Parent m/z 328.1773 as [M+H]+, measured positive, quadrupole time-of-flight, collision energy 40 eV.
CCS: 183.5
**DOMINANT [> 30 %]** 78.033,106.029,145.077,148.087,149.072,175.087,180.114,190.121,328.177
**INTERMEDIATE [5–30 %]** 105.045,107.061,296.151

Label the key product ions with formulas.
180.114 C9H14N3O+; 175.087 C10H11N2O+; 149.072 C8H9N2O+; 106.029 C6H4NO+; 78.033 C5H4N+
Assign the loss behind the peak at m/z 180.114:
C8H8N2O
Neutral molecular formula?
C17H21N5O2
DBE:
10
Functional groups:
amide; methoxy; aniline nitrogen; pyridine; piperazine; pyrimidine
Putative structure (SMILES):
c1c(C)nc(COC)nc1N1CCN(C(=O)c2ccccn2)CC1
